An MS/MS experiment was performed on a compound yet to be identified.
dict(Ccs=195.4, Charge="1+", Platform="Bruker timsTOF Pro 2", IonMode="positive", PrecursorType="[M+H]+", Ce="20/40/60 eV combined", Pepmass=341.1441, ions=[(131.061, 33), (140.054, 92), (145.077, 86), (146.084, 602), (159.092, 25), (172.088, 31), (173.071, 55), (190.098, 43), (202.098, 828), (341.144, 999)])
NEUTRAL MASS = 340.1358
PRECURSOR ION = C18H21N4OS+
FRAGMENTS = 202.098 C11H12N3O+, 146.084 C9H10N2+, 140.054 C7H10NS+
FORMULA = C18H20N4OS
RDBE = 11
GROUPS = amide, benzene ring, imidazole, thiazole
SMILES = Cc1nc2ccc(C(=O)NCc3nc4c(s3)CCCC4)cc2n1C
NAME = 1,2-dimethyl-N-[(4,5,6,7-tetrahydro-1,3-benzothiazol-2-yl)methyl]-1H-1,3-benzodiazole-6-carboxamide
